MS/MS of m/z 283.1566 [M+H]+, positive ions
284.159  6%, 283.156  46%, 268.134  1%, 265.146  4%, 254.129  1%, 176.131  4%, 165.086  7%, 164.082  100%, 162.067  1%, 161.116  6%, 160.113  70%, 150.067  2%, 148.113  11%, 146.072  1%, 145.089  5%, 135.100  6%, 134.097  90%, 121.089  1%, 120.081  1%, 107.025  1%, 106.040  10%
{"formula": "C16H18N4O", "rdbe": "10", "smiles": "CC1CN(C)c2ccccc2CN1C(=O)c1cnccn1", "instrument": "Bruker timsTOF Pro 2", "collision_energy": "20 eV"}
